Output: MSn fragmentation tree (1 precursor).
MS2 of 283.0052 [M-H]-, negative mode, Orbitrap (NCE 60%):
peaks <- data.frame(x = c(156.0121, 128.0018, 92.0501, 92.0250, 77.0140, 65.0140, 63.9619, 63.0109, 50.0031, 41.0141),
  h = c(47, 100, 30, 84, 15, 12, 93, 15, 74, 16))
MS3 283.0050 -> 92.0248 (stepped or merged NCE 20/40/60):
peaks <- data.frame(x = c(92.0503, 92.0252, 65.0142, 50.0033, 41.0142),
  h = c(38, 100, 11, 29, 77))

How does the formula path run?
C10H8ClN4O2S- -(C6H6ClNO2S)-> C4H2N3-
Provide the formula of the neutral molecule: C10H9ClN4O2S
What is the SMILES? Nc1ccc(S(=O)(=O)Nc2ccc(Cl)nn2)cc1
Chemical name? Sulfachloropyridazine
